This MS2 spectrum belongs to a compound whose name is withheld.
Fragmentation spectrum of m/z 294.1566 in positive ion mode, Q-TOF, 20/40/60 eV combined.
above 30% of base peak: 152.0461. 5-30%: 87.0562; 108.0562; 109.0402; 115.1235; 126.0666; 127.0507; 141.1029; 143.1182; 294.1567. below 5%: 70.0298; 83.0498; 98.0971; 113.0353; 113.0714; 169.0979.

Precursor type [M+H]+; M(neutral) = 294.1566 - 1.0073 = 293.1493 Da.
Candidate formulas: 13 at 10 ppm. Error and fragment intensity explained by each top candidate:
C13H19N5O3 +1.8 ppm, 100%
C10H20FN5O4 -2.1 ppm, 87%
C11H21F2N5S +2.6 ppm, 81%
C8H20ClN9O +4.7 ppm, 87%
Fragment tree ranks C13H19N5O3 first (+1.8 ppm, RDBE 7).
My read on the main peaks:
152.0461 C6H6N3O2+, loss of C7H14N2O
143.1182 C7H15N2O+, loss of C6H5N3O2
141.1029 C7H13N2O+, loss of C6H7N3O2
127.0507 C5H7N2O2+, loss of C8H13N3O
126.0666 C5H8N3O+, loss of C8H12N2O2
115.1235 C6H15N2+, loss of C7H5N3O3
109.0402 C5H5N2O+, loss of C8H15N3O2
108.0562 C5H6N3+, loss of C8H14N2O3
87.0562 C3H7N2O+, loss of C10H13N3O2
These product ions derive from COc1nccc(NC(=O)N2CCNC(=O)C2C(C)C)n1, molecular formula C13H19N5O3.
